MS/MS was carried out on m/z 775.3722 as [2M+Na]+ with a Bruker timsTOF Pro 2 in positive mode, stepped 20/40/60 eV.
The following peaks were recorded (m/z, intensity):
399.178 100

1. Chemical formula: C22H24N4O2
